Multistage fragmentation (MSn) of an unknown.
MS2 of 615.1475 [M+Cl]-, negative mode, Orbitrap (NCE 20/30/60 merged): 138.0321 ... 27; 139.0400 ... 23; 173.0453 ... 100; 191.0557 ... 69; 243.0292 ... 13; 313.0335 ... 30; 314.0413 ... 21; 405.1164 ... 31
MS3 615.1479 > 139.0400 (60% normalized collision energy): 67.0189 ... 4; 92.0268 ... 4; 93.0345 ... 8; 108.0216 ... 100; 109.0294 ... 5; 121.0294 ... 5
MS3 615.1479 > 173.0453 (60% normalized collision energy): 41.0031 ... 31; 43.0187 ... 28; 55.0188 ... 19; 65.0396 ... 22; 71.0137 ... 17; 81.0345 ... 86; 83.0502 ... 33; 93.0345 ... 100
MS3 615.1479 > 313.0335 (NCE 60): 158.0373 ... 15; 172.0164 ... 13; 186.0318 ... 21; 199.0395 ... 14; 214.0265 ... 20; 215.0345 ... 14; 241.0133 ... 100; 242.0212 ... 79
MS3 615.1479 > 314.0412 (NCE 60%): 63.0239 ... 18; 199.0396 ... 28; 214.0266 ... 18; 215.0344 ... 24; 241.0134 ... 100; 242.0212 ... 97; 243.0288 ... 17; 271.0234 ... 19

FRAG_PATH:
C27H32ClO14- -(C20H25ClO11)-> C7H7O3-
C27H32ClO14- -(C20H23ClO9)-> C7H9O5-
{"formula": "C27H32O14", "smiles": "O=C(OCC1OC(Oc2ccc(O)cc2COC(=O)C2(O)C(O)CCC(O)C2O)C(O)C(O)C1O)c1ccccc1"}
